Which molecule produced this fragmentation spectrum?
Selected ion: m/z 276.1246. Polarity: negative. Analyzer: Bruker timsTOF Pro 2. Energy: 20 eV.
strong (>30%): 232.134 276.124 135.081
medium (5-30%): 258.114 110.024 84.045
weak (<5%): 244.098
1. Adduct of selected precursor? [M-H]-
2. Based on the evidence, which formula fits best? C15H19NO4
3. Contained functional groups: carboxylic acid; amide; methoxy; benzene ring
4. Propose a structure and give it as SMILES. C1(C(=O)NCCc2ccc(C)c(OC)c2)CC1C(=O)O
